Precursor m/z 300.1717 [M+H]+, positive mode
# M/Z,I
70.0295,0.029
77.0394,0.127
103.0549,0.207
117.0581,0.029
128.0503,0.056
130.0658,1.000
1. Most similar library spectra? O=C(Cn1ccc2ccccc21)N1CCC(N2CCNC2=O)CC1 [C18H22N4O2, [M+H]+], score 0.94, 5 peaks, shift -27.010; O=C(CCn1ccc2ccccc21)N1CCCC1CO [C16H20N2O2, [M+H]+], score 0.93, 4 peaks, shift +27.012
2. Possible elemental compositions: C17H21N3O2 (+3.5 ppm), C9H26ClN7S (-4.9 ppm), C9H25N5O4S (+5.7 ppm), C12H21F4N3O (+7.8 ppm); 22 CHNOPSFCl formulas within 10 ppm
3. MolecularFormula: C17H21N3O2
4. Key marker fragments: 77.0394 = phenyl
5. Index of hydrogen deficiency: 9
6. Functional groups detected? urea; benzene ring; indole; morpholine
7. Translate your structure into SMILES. O=C(NCc1cc2ccccc2[nH]1)N1CCOC2(CCC2)C1
8. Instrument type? Bruker timsTOF Pro 2
9. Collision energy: 60 eV
